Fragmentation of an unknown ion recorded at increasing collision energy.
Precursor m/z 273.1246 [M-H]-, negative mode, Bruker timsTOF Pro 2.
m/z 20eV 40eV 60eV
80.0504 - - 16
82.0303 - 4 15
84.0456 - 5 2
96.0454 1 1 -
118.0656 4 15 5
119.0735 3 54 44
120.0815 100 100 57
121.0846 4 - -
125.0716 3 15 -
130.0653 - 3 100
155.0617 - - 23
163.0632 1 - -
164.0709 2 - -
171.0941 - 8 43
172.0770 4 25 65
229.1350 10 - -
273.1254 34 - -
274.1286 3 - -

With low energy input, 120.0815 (C8H10N-) is the prominent product ion; with high energy input, 130.0653 (C9H8N-) is.
Q: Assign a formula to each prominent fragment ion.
130.0653 C9H8N-; 125.0716 C6H9N2O-; 120.0815 C8H10N-; 118.0656 C8H8N-; 82.0303 C4H4NO-; 80.0504 C5H6N-
Provide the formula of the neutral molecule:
C15H18N2O3
Structure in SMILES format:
Cc1ccc(NCc2c(C)noc2C)c(C)c1C(=O)O
